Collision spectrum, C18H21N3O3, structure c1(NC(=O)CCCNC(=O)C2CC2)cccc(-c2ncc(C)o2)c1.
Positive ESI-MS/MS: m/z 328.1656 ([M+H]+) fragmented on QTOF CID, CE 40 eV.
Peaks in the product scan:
69.0348,0.06 C4H5O+
86.0615,0.08 C4H8NO+
120.0448,0.04 C7H6NO+
132.0693,0.03 C8H8N2+
157.0778,0.03 C10H9N2+
158.0607,0.08 C10H8NO+
173.0721,0.13 C10H9N2O+
175.0874,1.00 C10H11N2O+
201.0665,0.15 C11H9N2O2+
225.1032,0.05 C14H13N2O+
242.1298,0.26 C14H16N3O+
243.1158,0.34 C14H15N2O2+
